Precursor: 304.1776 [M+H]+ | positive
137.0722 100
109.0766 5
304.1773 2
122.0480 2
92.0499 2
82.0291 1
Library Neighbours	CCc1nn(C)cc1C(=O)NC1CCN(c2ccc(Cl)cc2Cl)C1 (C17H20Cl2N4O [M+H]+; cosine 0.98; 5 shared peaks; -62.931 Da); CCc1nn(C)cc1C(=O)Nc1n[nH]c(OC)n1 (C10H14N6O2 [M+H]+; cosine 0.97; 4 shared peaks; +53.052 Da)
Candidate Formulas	C10H24F3N5S (-0.4 ppm), C15H21N5O2 (+2.6 ppm), C10H22ClN9 (+5.5 ppm); 14 CHNOPSFCl formulas within 10 ppm
Formula	C15H21N5O2
Fragments	137.0722 C7H9N2O+, 109.0766 C6H9N2+
Groups	amide, pyrazole
Smiles	CCc1nn(C)cc1C(=O)NC1CCCC1Oc1cn[nH]c1
Instrument	Bruker timsTOF Pro 2
Collision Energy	stepped 20/40/60 eV
Ccs	175.8
